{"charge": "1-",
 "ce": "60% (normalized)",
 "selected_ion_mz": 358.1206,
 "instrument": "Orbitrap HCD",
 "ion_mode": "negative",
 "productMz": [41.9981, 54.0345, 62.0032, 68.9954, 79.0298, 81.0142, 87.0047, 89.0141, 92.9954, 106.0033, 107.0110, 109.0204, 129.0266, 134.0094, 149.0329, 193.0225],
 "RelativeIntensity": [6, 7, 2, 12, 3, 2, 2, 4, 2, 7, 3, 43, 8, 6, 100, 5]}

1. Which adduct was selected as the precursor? [M-H]-
2. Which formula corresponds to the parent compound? C16H20F3N3OS
3. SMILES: CC(C)CC(C)c1sccc1NC(=O)c1cn(C)nc1C(F)(F)F
4. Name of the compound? Penthiopyrad
